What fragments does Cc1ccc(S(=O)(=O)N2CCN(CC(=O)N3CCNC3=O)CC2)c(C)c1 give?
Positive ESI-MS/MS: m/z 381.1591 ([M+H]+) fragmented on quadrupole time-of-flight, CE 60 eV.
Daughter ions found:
-----
68.050 ... 0.05,
70.065 ... 0.22,
77.039 ... 0.05,
79.054 ... 0.06,
82.052 ... 0.03,
83.060 ... 0.09,
84.068 ... 0.07,
85.076 ... 0.02,
97.076 ... 0.36,
99.055 ... 0.08,
99.092 ... 1.00,
103.055 ... 0.05,
105.070 ... 0.36,
119.085 ... 0.03,
127.051 ... 0.21,
267.116 ... 0.06
-----
Ion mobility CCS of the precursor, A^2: 193.0
